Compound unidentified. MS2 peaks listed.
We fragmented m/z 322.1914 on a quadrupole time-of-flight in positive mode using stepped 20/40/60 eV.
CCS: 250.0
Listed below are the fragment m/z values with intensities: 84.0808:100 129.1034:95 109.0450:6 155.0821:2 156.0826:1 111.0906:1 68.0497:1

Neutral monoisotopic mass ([M+H]+): 322.1914 - 1.0073 = 321.1841 Da
17 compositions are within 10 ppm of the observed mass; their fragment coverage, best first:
C10H21F2N9O +1.3 ppm, 100%
C17H24FN3O2 -3.5 ppm, 100%
C12H27N5O3S +2.1 ppm, 99%
In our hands C17H24FN3O2 and C10H21F2N9O covered the product ions equally; we went with C17H24FN3O2 (-3.5 ppm, RDBE 7).
Fragments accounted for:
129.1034 C6H13N2O+, loss of C11H12FNO
109.0450 C7H6F+, loss of C10H19N3O2; fluorobenzyl
84.0808 C5H10N+, loss of C12H15FN2O2
Output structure CC(C)(CNC(=O)NC1CCCCNC1=O)c1ccc(F)cc1, formula C17H24FN3O2.
